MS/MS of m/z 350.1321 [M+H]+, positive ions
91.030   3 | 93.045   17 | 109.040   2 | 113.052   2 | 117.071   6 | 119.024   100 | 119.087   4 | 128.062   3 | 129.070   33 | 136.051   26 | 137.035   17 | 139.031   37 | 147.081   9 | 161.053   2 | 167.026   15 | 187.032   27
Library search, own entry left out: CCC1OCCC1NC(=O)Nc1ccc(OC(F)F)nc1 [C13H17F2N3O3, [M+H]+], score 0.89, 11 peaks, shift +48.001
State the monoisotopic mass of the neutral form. 349.1238
Candidate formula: C17H17F2N3O3
Parent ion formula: C17H18F2N3O3+
Major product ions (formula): 139.031 C6H4FN2O+; 129.070 C10H9+; 119.024 C6H3N2O+
Rings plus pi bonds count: 10
Structure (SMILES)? O=C(Nc1ccc(OC(F)F)nc1)NC1c2ccccc2CCC1O
Instrument: Bruker timsTOF Pro 2
CE: 40 eV
CCS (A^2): 182.9
